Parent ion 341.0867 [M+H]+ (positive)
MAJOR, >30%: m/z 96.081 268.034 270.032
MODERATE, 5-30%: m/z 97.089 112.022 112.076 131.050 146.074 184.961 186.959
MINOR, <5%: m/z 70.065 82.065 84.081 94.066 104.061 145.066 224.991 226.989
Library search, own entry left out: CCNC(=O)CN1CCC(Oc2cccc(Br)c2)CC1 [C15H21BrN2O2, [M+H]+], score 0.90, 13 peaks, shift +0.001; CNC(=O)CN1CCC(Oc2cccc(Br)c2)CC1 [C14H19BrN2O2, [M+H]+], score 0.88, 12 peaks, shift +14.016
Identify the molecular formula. C15H21BrN2O2
What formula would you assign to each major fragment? 268.034 C12H15BrNO+; 146.074 C10H10O+; 96.081 C6H10N+
Unsaturation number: 6
Which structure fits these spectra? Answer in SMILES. C1CN(CC(=O)N(C)C)CCC1Oc1cccc(Br)c1
MS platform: Bruker timsTOF Pro 2
CE: 40 eV
CCS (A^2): 178.7
